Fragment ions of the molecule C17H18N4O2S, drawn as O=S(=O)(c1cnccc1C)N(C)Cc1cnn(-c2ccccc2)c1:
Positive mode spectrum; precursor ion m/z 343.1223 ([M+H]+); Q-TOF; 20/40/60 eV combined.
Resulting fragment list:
strong (>30%): 157.076 [C10H9N2+] 343.123 [C17H19N4O2S+]
medium (5-30%): 186.103 [C11H12N3+] 130.066 128.050 [C9H6N+] 77.039 [C6H5+] 93.058 [C6H7N+]
weak (<5%): 117.058 185.038 104.050 142.053 [C9H6N2+] 156.068 [C10H8N2+] 103.055 156.012 [C6H6NO2S+] 155.061 [C10H7N2+] 140.050 [C10H6N+] 92.050 [C6H6N+]
